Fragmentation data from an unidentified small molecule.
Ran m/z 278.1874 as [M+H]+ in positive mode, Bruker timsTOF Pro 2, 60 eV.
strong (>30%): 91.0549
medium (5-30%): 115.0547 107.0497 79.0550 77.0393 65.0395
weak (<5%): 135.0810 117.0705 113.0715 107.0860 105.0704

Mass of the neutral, [M+H]+ basis: 278.1874 - 1.0073 = 277.1801 Da
We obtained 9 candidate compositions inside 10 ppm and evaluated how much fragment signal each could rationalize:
C12H24FN3O3 -0.2 ppm, 95%
C8H23N9S +1.5 ppm, 23%
C15H23N3O2 +4.0 ppm, 100%
C10H24ClN7 +7.0 ppm, 13%
C8H20FN9O +9.5 ppm, 88%
The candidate C15H23N3O2 wins on explained fragment intensity; error +4.0 ppm, RDBE 6.
Working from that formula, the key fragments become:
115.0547 C9H7+, loss of C6H17N3O2
107.0497 C7H7O+, loss of C8H17N3O
91.0549 C7H7+, loss of C8H17N3O2; benzyl/tropylium
79.0550 C6H7+, loss of C9H17N3O2
77.0393 C6H5+, loss of C9H19N3O2; phenyl
65.0395 C5H5+, loss of C10H19N3O2
Final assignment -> 1-(2-{[(2-ethoxyphenyl)methyl](methyl)amino}ethyl)imidazolidin-2-one, C15H23N3O2, CCOc1ccccc1CN(C)CCN1CCNC1=O
